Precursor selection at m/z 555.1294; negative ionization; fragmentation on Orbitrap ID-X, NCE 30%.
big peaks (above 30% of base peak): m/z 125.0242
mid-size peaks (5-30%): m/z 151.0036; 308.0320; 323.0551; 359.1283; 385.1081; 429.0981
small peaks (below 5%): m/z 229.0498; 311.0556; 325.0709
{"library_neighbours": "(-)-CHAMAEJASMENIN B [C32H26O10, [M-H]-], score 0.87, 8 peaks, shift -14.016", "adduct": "[M-H]-", "neutral_mass": "556.1369", "formula": "C31H24O10", "fragments": "429.0981 C25H17O7-; 385.1081 C24H17O5-; 308.0320 C17H8O6-; 151.0036 C7H3O4-; 125.0242 C6H5O3-", "np_class": "Shikimates and Phenylpropanoids / Flavonoids / Flavanones", "groups": "ketone, phenol, methoxy, benzene ring", "smiles": "COc1ccc(C2Oc3cc(O)cc(O)c3C(=O)C2C2C(=O)c3c(O)cc(O)cc3OC2c2ccc(O)cc2)cc1", "name": "Sikokianin C", "reported_from": "Wikstroemia indica, Wikstroemia sikokiana and 1 more"}
